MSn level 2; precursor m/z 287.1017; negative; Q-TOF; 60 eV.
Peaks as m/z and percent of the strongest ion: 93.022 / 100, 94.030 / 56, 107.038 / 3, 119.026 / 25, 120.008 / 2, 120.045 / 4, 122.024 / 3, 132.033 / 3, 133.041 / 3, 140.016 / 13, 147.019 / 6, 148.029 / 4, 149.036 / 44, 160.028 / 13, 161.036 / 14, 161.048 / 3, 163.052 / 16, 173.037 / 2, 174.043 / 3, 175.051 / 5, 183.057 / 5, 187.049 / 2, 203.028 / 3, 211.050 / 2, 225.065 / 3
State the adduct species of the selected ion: [M-H]-. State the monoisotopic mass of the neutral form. 288.1086. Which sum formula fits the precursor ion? C13H14F3N2O2-. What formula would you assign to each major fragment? 149.036 C7H5N2O2-, 94.030 C5H4NO-, 93.022 C5H3NO-. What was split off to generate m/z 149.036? C6H9F3. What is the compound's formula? C13H15F3N2O2. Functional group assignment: amide; phenol; pyridine; pyrrolidine; trifluoromethyl. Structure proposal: CC1(C)C(C(F)(F)F)CCN1C(=O)c1cncc(O)c1.
